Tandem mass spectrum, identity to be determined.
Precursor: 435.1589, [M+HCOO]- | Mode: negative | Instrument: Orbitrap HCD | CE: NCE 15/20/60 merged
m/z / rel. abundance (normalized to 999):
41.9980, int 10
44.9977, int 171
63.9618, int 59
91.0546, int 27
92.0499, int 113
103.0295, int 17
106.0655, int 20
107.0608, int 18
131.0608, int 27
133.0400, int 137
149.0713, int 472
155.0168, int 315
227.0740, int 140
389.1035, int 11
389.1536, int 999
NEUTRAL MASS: 390.1604
PRECURSOR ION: C22H20FN6O3-
FRAGMENTS: 389.1536 C21H18FN6O-; 227.0740 C12H8FN4-; 149.0713 C8H9N2O-; 92.0499 C6H6N-
NEUTRAL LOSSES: CH2O2 (formic acid from the adduct) to 389.1536
FORMULA: C21H19FN6O
RDBE: 15
GROUPS: amide; benzene ring; pyridine; imidazole; aryl fluoride
SMILES: O=C(CCNc1c(-c2ccc(F)cc2)nc2cnccn12)NCc1ccccn1
NAME: 3-{[2-(4-FLUOROPHENYL)IMIDAZO[1,2-A]PYRAZIN-3-YL]AMINO}-N-[(PYRIDIN-2-YL)METHYL]PROPANAMIDE
